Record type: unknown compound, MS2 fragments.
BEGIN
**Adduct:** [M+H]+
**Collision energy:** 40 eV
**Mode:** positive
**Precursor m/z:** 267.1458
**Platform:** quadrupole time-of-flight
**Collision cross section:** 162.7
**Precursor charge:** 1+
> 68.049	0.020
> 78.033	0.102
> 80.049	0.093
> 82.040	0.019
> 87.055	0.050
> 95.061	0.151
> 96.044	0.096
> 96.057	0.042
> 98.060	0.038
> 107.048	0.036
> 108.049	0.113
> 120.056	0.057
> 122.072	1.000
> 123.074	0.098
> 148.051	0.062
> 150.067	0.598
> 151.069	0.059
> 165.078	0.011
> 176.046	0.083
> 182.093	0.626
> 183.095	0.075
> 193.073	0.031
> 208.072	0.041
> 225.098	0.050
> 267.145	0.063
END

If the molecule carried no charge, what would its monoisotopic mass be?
266.1379
Formula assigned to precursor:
C12H19N4O3+
List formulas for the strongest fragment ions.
225.098 C9H13N4O3+; 182.093 C8H12N3O2+; 176.046 C8H6N3O2+; 150.067 C7H8N3O+; 148.051 C7H6N3O+; 122.072 C6H8N3+; 120.056 C6H6N3+; 96.057 C4H6N3+
Peak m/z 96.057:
C4H6N3+
Neutral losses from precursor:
C3H6 (propene) to 225.098
Which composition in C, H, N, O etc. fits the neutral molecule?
C12H18N4O3
Rings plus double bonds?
6
What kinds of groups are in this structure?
ester, amide, methoxy
Annotated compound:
methyl 3-[(propan-2-yl)carbamoyl]-5H,6H,7H,8H-[1,2,4]triazolo[4,3-a]pyridine-6-carboxylate
Propose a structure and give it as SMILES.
COC(=O)C1CCc2nnc(C(=O)NC(C)C)n2C1
